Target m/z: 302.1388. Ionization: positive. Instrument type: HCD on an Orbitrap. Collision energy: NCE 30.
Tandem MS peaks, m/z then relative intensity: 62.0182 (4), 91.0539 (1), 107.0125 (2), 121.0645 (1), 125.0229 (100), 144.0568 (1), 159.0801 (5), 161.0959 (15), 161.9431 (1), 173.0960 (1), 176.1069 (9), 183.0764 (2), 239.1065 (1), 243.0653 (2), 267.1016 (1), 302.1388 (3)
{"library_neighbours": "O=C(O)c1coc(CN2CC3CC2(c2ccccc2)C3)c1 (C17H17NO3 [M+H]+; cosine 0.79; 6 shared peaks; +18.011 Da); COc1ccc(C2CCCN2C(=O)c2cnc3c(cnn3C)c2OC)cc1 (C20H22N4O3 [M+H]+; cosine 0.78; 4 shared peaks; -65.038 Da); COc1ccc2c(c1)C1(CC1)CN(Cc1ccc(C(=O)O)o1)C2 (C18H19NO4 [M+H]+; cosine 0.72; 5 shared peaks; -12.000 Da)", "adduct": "[M+H]+", "neutral_mass": "301.1314", "formula": "C17H19NO4", "fragments": "176.1069 C11H14NO+; 161.0959 C11H13O+; 125.0229 C6H5O3+", "rdbe": "9", "smiles": "COc1cccc(C2CCCN2Cc2cc(C(=O)O)co2)c1"}
